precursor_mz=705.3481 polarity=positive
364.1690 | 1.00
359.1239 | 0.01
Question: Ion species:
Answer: [2M+Na]+
Question: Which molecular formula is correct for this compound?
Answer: C21H24FNO2
Question: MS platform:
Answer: Bruker timsTOF Pro 2
Question: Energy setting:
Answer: 40 eV
Question: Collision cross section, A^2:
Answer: 260.2
